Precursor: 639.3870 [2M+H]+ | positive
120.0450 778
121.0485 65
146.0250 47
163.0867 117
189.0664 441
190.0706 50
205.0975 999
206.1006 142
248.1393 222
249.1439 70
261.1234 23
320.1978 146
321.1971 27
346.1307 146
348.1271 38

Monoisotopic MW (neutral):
319.1896
Formula:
C17H25N3O3
Looking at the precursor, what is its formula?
C34H51N6O6+
Fragment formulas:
320.1978 C17H26N3O3+, 248.1393 C13H18N3O2+, 205.0975 C11H13N2O2+, 189.0664 C10H9N2O2+, 163.0867 C9H11N2O+, 146.0250 C8H4NO2+, 120.0450 C7H6NO+
Compound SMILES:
CC(C)NC(=O)Nc1ccc(C(=O)N2CCOCC2(C)C)cc1
Instrument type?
Bruker timsTOF Pro 2
Collision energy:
60 eV
Collision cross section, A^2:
261.8
